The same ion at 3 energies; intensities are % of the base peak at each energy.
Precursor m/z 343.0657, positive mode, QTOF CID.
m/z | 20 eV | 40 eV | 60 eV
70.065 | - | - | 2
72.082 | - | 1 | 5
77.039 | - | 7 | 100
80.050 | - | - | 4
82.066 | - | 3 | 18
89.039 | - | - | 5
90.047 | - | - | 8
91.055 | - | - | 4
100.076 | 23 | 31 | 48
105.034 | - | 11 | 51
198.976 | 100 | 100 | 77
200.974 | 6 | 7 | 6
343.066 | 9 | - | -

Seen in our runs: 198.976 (C8H8BrO+) tops the low-energy scan, 77.039 (C6H5+) tops the high-energy scan.
ADDUCT	[M+H]+
FRAGMENTS	198.976 C8H8BrO+, 105.034 C7H5O+, 100.076 C5H10NO+, 82.066 C5H8N+, 77.039 C6H5+
FORMULA	C14H19BrN2O3
SMILES	COc1ccc(CNC(=O)C2NCCOC2C)cc1Br
NAME	(2R,3S)-N-[(3-bromo-4-methoxyphenyl)methyl]-2-methylmorpholine-3-carboxamide
